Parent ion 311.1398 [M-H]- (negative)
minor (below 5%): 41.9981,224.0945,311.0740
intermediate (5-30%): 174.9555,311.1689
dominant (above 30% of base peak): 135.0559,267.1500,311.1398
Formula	C18H20N2O3
Fragments	267.1500 C17H19N2O-, 135.0559 C7H7N2O-, 41.9981 CNO-
Neutral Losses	CO2 (carbon dioxide) to 267.1500
Groups	carboxylic acid, amide, benzene ring, pyridine
Smiles	Cc1ncc(C(=O)O)cc1C(=O)NCc1ccc(C(C)C)cc1
Instrument	Orbitrap ID-X
Collision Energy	20% (normalized)
